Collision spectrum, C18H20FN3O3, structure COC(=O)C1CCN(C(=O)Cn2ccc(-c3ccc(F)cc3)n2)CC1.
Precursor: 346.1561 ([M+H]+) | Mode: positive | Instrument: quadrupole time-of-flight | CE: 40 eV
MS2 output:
82.0655 (14, C5H8N+), 113.0601 (7, C6H9O2+), 142.0868 (6, C7H12NO2+), 144.1029 (2, C7H14NO2+), 146.0417 (6, C9H5FN+), 148.0565 (14), 156.1026 (22, C8H14NO2+), 158.0406 (4, C10H5FN+), 175.0672 (100, C10H8FN2+), 286.1358 (3, C16H17FN3O+), 346.1562 (4, C18H21FN3O3+)
